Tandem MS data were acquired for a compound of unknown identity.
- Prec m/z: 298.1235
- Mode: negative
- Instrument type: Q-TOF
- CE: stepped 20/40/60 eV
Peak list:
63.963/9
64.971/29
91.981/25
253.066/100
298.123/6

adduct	[M-H]-
formula	C13H21N3O3S
smiles	Cc1cc(C)c(NC(=O)CNS(=O)(=O)N(C)C)c(C)c1
